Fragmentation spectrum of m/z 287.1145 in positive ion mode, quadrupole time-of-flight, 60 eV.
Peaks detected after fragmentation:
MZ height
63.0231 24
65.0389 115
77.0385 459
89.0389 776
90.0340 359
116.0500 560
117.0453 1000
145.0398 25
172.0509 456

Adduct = [M+H]+
Formula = C14H14N4O3
Smiles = O=C(O)C1CCN(C(=O)c2cnn(-c3ccccc3)n2)C1
